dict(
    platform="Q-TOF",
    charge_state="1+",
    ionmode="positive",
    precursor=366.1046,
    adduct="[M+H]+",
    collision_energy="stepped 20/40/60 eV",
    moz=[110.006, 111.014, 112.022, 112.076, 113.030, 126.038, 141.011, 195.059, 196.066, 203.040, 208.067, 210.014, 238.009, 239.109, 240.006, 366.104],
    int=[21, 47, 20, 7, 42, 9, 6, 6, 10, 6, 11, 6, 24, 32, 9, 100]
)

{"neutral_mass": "365.0965", "precursor_ion": "C17H21ClN3O2S+", "fragments": "238.009 C11H9ClNOS+; 113.030 C5H7NS+; 111.014 C5H5NS+", "formula": "C17H20ClN3O2S", "rdbe": "9", "groups": "lactam; secondary amine; benzene ring; thiazole; aryl chloride", "smiles": "CN1CC(NCc2csc(COc3ccc(Cl)cc3)n2)CCC1=O"}
